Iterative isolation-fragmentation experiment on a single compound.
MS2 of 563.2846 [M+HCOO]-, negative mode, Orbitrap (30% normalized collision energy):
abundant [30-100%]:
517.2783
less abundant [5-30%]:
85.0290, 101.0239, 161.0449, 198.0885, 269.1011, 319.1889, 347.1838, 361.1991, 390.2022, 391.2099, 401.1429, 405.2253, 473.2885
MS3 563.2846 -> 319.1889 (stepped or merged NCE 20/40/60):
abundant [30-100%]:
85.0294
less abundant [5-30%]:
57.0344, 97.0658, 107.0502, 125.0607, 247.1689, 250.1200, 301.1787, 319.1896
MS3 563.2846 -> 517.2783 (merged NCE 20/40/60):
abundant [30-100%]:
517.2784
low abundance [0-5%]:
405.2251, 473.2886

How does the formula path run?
C30H43O10- -(CH2O2)-> C29H41O8-
1. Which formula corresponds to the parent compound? C29H42O8
2. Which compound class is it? Prenol lipids / Triterpenoids
3. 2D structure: CC1OC(=O)C(C)C1CC(=O)C(C)(O)C1CCC2(O)C3=CC(=O)C4CC(O)C(O)CC4(C)C3CCC12C
